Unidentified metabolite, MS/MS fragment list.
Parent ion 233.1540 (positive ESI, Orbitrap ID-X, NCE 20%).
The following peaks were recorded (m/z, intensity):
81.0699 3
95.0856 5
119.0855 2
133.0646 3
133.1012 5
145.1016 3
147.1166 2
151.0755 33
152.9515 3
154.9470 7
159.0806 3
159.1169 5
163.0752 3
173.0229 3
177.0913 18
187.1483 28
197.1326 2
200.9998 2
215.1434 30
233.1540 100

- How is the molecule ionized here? [M+H]+
- Candidate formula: C15H20O2
- Please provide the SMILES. C=C1CCCC2(C)CC3OC(=O)C(C)=C3CC12
- What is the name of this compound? Atractylenolide II
- It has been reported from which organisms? Atractylodes macrocephala, Atractylodes lancea, Chloranthus spicatus and others
